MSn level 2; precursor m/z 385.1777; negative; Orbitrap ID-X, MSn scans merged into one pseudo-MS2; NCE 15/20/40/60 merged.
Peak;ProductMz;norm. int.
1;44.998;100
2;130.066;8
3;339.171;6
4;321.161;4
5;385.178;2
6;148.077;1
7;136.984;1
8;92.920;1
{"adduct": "[M+HCOO]-", "formula": "C20H24N2O3", "neutral_losses": "CH2O2 (formic acid from the adduct) to 339.171", "groups": "alcohol, urea, benzene ring", "smiles": "CC(C)Oc1ccccc1CNC(=O)NC1c2ccccc2CC1O"}
